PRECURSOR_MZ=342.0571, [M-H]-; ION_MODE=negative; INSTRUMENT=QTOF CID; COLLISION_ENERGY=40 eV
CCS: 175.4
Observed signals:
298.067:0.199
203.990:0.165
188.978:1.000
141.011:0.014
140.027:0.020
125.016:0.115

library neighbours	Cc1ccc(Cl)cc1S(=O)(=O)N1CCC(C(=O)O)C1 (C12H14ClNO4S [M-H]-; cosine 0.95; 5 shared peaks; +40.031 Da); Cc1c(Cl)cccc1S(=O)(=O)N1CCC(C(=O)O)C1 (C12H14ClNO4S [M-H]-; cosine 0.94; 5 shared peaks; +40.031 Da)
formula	C15H18ClNO4S
fragments	298.067 C14H17ClNO2S-; 203.990 C7H7ClNO2S-; 188.978 C7H6ClO2S-
name	rac-(3R,4R)-1-(4-chloro-3-methylbenzenesulfonyl)-4-cyclopropylpyrrolidine-3-carboxylic acid
smiles	Cc1cc(S(=O)(=O)N2CC(C(=O)O)C(C3CC3)C2)ccc1Cl
